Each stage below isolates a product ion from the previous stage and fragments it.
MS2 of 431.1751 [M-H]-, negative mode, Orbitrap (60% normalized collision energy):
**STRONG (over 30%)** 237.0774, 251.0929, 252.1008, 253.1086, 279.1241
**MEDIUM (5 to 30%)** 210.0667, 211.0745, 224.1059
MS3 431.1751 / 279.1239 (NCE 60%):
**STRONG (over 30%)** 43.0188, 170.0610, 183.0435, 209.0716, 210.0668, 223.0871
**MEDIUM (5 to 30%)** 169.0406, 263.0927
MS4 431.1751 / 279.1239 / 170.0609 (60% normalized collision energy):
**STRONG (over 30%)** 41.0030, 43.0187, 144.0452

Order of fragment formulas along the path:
C21H27N4O4S-, minus C5H12O3S gives C16H15N4O-, minus C5H7N3 gives C11H8NO-
Formula	C21H28N4O4S
Smiles	COCCOc1cc2nccc(Nc3n[nH]c(C)c3C)c2cc1S(=O)(=O)C(C)(C)C
Name	RIP2 kinase inhibitor 2
